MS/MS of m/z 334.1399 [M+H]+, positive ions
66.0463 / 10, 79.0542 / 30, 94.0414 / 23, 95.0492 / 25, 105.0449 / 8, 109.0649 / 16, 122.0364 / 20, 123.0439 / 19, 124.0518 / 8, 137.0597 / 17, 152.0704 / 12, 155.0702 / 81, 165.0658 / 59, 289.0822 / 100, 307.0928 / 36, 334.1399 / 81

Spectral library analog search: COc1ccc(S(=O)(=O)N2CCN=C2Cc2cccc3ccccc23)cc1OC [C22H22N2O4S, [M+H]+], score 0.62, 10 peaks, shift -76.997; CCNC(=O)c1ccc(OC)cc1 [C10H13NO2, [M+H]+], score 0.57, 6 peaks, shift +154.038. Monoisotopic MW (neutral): 333.1325. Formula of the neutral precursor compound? C16H19N3O5. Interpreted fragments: 289.0822 C14H13N2O5+; 122.0364 C7H6O2+; 95.0492 C6H7O+; 94.0414 C6H6O+; 79.0542 C6H7+. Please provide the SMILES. O(C)c1cc(-n2nc(C(=O)NCC)c(=O)cc2OC)ccc1OC. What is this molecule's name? 1-(3,4-DIMETHOXYPHENYL)-N-ETHYL-6-METHOXY-4-OXO-1,4-DIHYDROPYRIDAZINE-3-CARBOXAMIDE. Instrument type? Orbitrap ID-X, MSn scans merged into one pseudo-MS2. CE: NCE 20/30/40/60 merged.
